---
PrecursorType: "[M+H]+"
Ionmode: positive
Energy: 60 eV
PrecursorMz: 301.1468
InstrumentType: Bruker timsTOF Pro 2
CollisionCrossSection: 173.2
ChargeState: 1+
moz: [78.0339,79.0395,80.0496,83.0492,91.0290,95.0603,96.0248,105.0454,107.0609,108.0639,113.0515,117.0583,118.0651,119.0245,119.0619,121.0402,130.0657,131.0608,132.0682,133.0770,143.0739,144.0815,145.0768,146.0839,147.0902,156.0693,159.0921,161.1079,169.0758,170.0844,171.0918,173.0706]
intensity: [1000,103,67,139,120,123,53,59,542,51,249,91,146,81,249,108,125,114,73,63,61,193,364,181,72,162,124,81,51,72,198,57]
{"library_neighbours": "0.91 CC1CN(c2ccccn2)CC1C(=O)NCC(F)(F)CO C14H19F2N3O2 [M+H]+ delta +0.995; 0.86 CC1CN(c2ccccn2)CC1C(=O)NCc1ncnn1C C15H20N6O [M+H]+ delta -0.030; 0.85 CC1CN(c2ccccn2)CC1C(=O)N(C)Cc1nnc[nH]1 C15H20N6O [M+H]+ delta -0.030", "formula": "C16H17FN4O", "smiles": "CC1CN(c2ccccn2)CC1C(=O)Nc1ccncc1F", "name": "(3S,4S)-N-(3-fluoropyridin-4-yl)-4-methyl-1-(pyridin-2-yl)pyrrolidine-3-carboxamide"}
